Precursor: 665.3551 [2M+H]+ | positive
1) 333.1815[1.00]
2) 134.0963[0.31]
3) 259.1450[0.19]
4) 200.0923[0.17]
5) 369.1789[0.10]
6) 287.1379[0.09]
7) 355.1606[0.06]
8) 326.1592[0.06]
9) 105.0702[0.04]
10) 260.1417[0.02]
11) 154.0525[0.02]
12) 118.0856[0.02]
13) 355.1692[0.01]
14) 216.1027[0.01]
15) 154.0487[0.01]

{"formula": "C18H24N2O4", "precursor_ion": "C36H49N4O8+", "fragments": "333.1815 C18H25N2O4+; 287.1379 C16H19N2O3+; 259.1450 C15H19N2O2+; 200.0923 C9H14NO4+; 134.0963 C9H12N+", "smiles": "CCOC(=O)C(C)NC(=O)C1CC(=O)N(CCc2ccccc2)C1", "name": "ethyl 2-{[5-oxo-1-(2-phenylethyl)pyrrolidin-3-yl]formamido}propanoate", "instrument": "Bruker timsTOF Pro 2", "collision_energy": "40 eV", "ccs": "257.6"}
